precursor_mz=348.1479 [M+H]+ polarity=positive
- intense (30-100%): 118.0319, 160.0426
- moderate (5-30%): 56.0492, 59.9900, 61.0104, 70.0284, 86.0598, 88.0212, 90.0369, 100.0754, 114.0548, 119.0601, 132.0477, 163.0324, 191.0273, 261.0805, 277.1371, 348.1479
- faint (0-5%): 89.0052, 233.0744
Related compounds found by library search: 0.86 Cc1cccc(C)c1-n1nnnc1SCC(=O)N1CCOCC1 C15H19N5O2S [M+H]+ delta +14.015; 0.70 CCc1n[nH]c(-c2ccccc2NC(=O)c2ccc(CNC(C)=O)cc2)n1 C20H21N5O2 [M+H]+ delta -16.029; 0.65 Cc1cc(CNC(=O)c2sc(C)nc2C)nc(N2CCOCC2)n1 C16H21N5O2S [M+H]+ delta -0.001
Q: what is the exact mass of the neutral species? 347.1416
Which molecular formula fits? C16H21N5O2S
Can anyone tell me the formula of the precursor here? C16H22N5O2S+
What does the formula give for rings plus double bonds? 9
SMILES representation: CC(C)c1ccc(-n2nnnc2SCC(=O)N2CCOCC2)cc1
Which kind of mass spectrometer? Orbitrap ID-X
CE: merged NCE 20/30/60
